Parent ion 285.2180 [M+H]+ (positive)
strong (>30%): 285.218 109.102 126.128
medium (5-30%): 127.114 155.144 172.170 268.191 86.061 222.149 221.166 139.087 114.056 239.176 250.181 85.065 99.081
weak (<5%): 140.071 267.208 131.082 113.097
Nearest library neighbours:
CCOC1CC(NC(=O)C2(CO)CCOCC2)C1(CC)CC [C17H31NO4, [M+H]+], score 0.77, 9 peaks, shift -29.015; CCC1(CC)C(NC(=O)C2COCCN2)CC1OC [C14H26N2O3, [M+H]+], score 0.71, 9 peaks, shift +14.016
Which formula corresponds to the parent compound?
C15H28N2O3
Annotated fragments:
127.114 C8H15O+, 126.128 C8H16N+, 109.102 C8H13+
Total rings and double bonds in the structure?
3
Can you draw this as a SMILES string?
CCOC1CC(NC(=O)C2(N)CC(O)C2)C1(CC)CC
Instrument:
Bruker timsTOF Pro 2
Which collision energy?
20 eV
CCS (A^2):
173.0
